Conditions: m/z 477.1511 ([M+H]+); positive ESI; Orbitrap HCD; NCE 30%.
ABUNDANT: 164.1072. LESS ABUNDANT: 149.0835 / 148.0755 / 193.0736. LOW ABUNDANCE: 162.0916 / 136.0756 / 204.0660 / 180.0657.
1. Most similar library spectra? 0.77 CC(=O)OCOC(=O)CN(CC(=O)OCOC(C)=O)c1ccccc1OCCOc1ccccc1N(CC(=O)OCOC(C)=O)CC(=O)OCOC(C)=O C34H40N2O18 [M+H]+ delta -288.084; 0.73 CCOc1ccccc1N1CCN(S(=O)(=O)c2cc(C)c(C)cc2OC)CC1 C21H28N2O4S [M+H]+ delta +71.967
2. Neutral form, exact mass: 476.1431
3. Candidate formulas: C22H24N2O10 (+1.5 ppm), C17H30ClF5O5S (+3.3 ppm), C12H21F4N10O4P (+3.6 ppm), C16H30F5O6PS (+3.6 ppm); 185 CHNOPSFCl formulas within 5 ppm
4. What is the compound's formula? C22H24N2O10
5. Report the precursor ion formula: C22H25N2O10+
6. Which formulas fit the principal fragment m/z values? 164.1072 C10H14NO+, 149.0835 C9H11NO+, 148.0755 C9H10NO+
7. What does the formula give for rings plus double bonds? 12
8. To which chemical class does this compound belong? Tetracarboxylic acids and derivatives
9. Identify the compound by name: BAPTA
10. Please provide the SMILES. O=C(O)CN(CC(=O)O)c1ccccc1OCCOc1ccccc1N(CC(=O)O)CC(=O)O
